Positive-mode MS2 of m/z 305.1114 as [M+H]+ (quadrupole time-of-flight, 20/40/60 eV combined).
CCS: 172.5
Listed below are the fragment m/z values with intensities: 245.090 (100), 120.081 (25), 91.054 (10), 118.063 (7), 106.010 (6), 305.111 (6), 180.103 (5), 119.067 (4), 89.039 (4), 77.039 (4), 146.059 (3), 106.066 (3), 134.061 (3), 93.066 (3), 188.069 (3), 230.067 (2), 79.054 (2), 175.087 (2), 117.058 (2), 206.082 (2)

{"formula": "C13H15F3N2O3", "smiles": "COC(=O)CNc1cc(C(=O)NCC(F)(F)F)ccc1C"}
